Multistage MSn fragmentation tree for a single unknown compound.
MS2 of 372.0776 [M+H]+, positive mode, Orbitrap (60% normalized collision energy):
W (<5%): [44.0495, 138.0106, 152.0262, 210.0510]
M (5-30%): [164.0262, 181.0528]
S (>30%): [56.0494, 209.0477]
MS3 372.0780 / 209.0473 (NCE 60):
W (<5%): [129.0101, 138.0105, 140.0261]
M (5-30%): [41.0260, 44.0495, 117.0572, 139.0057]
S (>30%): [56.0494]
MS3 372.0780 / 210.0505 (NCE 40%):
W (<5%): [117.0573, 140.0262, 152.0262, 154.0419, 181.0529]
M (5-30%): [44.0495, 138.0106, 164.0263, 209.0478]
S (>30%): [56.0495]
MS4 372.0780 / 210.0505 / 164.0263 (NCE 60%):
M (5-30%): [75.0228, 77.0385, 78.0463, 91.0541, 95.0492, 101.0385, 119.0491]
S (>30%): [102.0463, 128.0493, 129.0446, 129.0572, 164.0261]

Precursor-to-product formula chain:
C15H19ClN3O4S+, minus C5H9NO3S gives C10H10ClN2O+
Question: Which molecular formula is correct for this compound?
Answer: C15H18ClN3O4S
Question: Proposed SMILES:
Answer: O=C(CN1CCN(c2cccc(Cl)c2)C1=O)NC1CCS(=O)(=O)C1
